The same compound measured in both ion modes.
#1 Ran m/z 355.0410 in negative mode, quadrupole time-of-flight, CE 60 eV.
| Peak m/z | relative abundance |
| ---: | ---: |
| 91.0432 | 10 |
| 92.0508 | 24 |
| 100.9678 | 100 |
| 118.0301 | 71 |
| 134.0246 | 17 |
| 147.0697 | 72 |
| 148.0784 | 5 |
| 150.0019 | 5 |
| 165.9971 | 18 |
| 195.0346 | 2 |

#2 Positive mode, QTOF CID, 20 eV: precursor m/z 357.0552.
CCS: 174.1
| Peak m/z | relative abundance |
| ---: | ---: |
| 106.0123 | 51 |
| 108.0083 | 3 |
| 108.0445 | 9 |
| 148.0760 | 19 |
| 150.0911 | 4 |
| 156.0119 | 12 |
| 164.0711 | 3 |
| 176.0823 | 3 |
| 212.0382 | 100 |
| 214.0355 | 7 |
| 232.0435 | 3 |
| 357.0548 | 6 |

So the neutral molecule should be 356.0483 from 355.0410 as [M-H]-; 356.0479 from 357.0552 as [M+H]+.
Question: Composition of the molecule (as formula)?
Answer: C12H15F3N2O3S2
Question: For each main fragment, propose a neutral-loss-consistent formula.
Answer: from the [M-H]- precursor, 165.9971 C7H4NO2S-; 118.0301 C7H4NO-; 100.9678 CF3S-; 92.0508 C6H6N-; 91.0432 C6H5N-
Question: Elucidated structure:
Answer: CCC(=O)Nc1ccc(S(=O)(=O)NCCSC(F)(F)F)cc1
